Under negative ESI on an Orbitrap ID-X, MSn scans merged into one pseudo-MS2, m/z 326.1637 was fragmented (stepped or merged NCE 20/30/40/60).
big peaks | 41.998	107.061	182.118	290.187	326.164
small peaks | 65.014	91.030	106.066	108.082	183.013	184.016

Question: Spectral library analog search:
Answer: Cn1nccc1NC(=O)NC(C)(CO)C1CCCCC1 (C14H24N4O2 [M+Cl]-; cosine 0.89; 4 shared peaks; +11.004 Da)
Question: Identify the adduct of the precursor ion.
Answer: [M+Cl]-
Question: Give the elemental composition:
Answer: C16H25N3O2
Question: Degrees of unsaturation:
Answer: 6
Question: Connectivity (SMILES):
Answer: O=C(Nc1ccncc1C)NC(C)(CO)C1CCCCC1
